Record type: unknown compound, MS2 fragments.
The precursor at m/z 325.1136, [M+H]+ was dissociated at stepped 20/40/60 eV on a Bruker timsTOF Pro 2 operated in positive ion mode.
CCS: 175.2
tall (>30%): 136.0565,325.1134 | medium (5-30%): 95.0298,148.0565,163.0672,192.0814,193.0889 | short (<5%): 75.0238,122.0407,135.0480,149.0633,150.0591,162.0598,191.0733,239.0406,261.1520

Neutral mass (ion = [M+H]+): 325.1136 - 1.0073 = 324.1063 Da.
64 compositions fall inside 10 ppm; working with C14H17FN4O2S (+2.2 ppm; RDBE 8).
Product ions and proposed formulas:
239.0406 C9H8FN4OS+, loss of C5H10O
193.0889 C9H10FN4+, loss of C5H8O2S
95.0298 C6H4F+, loss of C8H14N4O2S
Solution: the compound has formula C14H17FN4O2S and SMILES C=CCCCS(=O)(=O)Nc1nnn(-c2ccc(F)cc2)c1C.
